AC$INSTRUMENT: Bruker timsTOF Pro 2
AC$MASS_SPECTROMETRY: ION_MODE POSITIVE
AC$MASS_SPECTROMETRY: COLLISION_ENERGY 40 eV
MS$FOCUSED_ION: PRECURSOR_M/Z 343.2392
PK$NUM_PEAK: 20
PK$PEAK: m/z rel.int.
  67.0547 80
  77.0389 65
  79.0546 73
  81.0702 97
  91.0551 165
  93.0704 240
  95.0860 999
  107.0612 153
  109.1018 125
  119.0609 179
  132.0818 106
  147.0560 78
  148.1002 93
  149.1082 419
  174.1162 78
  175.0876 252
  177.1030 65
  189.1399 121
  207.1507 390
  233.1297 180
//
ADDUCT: [M+H]+
FORMULA: C21H30N2O2
SMILES: C1CC1C(CC(=O)Nc1ccccc1N1CC(C)OC(C)C1)C1CC1
